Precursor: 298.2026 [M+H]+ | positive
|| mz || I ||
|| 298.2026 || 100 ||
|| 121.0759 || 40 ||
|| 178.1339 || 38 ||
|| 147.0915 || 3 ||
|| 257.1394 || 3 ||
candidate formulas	C17H23N5 (-0.1 ppm), C13H28FNO5 (+0.6 ppm), C9H27N7O2S (+2.1 ppm), C14H24FN5O (-3.9 ppm), C16H27NO4 (+4.4 ppm)
formula	C17H23N5
groups	pyridine; piperazine; pyrimidine
smiles	CCc1cc(CC)nc(N2CCN(c3ccccn3)CC2)n1
instrument	Orbitrap ID-X
collision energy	NCE 20
